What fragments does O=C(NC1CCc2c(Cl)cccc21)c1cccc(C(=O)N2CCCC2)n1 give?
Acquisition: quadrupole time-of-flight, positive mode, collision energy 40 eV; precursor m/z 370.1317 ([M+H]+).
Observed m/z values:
<mz>106.0292 115.0543 116.0618 121.0393 151.0313 175.0871 220.1086</mz>
<abundance>20 31 24 17 100 81 27</abundance>
<ann>"C6H4NO+" "C9H7+" "C9H8+" "C6H5N2O+" "C9H8Cl+" "C10H11N2O+" "C11H14N3O2+"</ann>
CCS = 197.7
